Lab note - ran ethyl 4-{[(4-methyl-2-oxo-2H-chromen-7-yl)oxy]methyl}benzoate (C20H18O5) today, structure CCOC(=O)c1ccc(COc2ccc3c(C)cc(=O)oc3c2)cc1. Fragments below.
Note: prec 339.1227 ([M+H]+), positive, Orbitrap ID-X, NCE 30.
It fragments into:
ProductMz | intensity | assignment
----- | ----- | -----
311.091 | 62 | C18H15O5+
293.081 | 6 | C18H13O4+
265.086 | 7 | C17H13O3+
163.075 | 40 | C10H11O2+
135.044 | 9 | C8H7O2+
118.041 | 100 | C8H6O+
